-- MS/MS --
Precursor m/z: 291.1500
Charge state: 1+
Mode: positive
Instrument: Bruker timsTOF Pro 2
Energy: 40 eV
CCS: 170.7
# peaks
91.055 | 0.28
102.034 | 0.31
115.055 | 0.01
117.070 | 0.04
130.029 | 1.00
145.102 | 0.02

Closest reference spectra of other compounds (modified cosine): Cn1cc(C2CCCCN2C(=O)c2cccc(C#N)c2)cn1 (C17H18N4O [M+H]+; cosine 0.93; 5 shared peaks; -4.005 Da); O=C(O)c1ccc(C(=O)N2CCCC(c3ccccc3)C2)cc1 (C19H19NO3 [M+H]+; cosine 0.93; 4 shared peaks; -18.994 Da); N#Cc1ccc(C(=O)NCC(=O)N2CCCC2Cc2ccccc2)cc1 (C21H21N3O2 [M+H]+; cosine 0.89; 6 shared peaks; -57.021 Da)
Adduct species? [M+H]+
Candidate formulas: C7H21F2N6O2P (-1.5 ppm), C19H18N2O (+2.8 ppm), C18H23ClO (-3.5 ppm), C11H22N4O3S (+5.0 ppm), C8H20F2N4O5 (+8.8 ppm); 21 CHNOPSFCl formulas within 10 ppm
Candidate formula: C19H18N2O
Loss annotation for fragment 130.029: C11H15N
What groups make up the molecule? amide, nitrile, benzene ring, pyrrolidine
Resolved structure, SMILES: N#Cc1ccc(C(=O)N2CCCC2Cc2ccccc2)cc1
